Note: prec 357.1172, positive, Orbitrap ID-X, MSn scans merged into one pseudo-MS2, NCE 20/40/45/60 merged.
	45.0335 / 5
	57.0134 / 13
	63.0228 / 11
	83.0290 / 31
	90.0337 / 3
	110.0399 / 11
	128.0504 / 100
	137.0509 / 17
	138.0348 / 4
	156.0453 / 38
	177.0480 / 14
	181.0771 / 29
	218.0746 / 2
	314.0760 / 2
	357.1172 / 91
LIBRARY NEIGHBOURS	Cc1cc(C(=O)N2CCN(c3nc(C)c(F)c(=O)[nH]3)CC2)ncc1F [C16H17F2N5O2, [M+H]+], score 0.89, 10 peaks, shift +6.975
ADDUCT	[M+H]+
NEUTRAL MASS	356.1107
CANDIDATE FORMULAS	C10H21FN6O3S2 (-0.4 ppm), C10H18F6N4OS (-1.8 ppm), C18H17FN4OS (-2.2 ppm), C19H18FN2O2P (+2.6 ppm), C18H14F2N4O2 (+4.0 ppm); 51 CHNOPSFCl formulas within 5 ppm
FORMULA	C18H17FN4OS
FRAGMENTS	181.0771 C9H10FN2O+, 177.0480 C9H9N2S+, 138.0348 C7H5FNO+, 137.0509 C7H6FN2+, 110.0399 C6H5FN+
SMILES	Cc1cc(F)cnc1C(=O)N1CCN(c2nsc3ccccc23)CC1
